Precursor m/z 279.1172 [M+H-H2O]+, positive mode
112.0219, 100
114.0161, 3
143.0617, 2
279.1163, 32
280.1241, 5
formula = C14H20N2O3S
precursor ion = C14H19N2O2S+
fragments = 112.0219 C5H6NS+
groups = carboxylic acid, amide, thiazole
smiles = Cc1nc(CN(C)C(=O)C2CCCC(C(=O)O)C2)cs1
instrument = Bruker timsTOF Pro 2
collision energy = 20 eV
ccs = 160.6
